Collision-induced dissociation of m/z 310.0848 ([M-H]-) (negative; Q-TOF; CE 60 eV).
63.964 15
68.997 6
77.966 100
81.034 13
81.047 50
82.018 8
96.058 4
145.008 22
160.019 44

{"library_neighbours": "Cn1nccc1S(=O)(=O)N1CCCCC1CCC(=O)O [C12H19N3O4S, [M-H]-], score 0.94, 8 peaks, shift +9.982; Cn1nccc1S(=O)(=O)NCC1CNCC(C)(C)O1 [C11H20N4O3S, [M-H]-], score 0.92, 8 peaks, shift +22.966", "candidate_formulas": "C15H18ClNO4 (-1.2 ppm), C11H16F3N3O2S (+1.7 ppm), C16H13F4NO (-4.0 ppm), C12H19ClFNO5 (-4.8 ppm), C10H18FN3O5S (-9.8 ppm); 50 CHNOPSFCl formulas within 10 ppm", "formula": "C11H16F3N3O2S", "smiles": "Cn1nccc1S(=O)(=O)NC1CCCC(C(F)(F)F)C1"}
